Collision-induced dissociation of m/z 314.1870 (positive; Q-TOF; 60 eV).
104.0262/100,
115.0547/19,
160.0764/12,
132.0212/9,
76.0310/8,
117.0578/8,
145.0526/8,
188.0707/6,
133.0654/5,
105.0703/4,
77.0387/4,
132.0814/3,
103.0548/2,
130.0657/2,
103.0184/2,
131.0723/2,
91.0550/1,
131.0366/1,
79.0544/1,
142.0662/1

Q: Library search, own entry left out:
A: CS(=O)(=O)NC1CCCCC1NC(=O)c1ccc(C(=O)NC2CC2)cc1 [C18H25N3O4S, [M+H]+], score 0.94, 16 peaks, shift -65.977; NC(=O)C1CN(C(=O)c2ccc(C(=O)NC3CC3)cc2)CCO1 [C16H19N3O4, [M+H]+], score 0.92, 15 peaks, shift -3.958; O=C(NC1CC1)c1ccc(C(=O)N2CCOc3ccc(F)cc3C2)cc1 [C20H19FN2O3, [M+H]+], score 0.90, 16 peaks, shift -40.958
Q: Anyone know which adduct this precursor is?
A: [M+H]+
Q: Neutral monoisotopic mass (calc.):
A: 313.1790
Q: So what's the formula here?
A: C18H23N3O2
Q: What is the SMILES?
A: O=C(NC1CC1)c1ccc(C(=O)N2CCCC3CNCC32)cc1
